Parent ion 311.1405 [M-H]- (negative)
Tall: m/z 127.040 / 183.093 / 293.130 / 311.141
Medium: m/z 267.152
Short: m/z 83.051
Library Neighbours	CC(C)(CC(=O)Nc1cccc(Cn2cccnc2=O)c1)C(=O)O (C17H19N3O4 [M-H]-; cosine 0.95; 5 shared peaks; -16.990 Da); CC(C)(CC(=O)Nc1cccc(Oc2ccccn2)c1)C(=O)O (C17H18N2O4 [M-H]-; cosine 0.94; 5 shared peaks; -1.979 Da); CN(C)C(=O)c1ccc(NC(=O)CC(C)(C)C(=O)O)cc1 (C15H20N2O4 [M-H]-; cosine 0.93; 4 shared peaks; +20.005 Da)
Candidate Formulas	C18H20N2O3 (+1.2 ppm), C13H23F3N2OS (-1.7 ppm), C10H25ClN6OS (-6.8 ppm), C13H26FO5P (-7.7 ppm), C14H26ClFO4 (-8.3 ppm); 37 CHNOPSFCl formulas within 10 ppm
Formula	C18H20N2O3
Fragments	293.130 C18H17N2O2-, 183.093 C12H11N2-, 127.040 C6H7O3-
Smiles	Cc1ccc(-c2ccncc2)cc1NC(=O)CC(C)(C)C(=O)O
Instrument	Bruker timsTOF Pro 2
Collision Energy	20 eV
Ccs	180.3
